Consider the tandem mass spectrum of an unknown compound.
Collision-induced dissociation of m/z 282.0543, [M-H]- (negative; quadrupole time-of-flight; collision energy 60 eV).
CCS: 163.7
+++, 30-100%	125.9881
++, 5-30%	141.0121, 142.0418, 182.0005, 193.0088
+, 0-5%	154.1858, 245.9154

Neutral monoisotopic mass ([M-H]-): 282.0543 + 1.0073 = 283.0616 Da
Mass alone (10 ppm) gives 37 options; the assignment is C13H14ClNO4, error +1.6 ppm, RDBE 7.
Major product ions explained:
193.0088 C10H6ClO2-, loss of C3H7NO2
142.0418 C7H9ClN-, loss of C6H4O4
141.0121 C7H6ClO-, loss of C6H7NO3
125.9881 C6H3ClO-, loss of C7H10NO3
Portions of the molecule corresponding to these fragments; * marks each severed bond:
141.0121 *c1ccc(Cl)c(OC)c1
125.9881 *Oc1cc(*)ccc1Cl
Top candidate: 1-(4-chloro-3-methoxybenzoyl)pyrrolidine-3-carboxylic acid, C13H14ClNO4, SMILES OC(=O)C1CCN(C(=O)c2ccc(Cl)c(OC)c2)C1
